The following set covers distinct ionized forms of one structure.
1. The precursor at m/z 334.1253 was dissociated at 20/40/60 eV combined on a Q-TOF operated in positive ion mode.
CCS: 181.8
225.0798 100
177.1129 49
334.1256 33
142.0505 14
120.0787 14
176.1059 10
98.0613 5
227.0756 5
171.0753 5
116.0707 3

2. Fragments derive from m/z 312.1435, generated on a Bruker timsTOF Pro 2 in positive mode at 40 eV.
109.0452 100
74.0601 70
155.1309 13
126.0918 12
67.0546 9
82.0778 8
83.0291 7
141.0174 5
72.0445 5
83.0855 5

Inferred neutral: 311.1361 from 334.1253 as [M+Na]+; 311.1362 from 312.1435 as [M+H]+
FORMULA: C16H22FNO2S
FRAGMENTS: from the [M+H]+ precursor, 155.1309 C9H17NO+, 126.0918 C7H12NO+, 109.0452 C7H6F+, 74.0601 C3H8NO+, 67.0546 C5H7+
SMILES: CC(C(=O)NC1CCCCC1)S(=O)Cc1cccc(F)c1
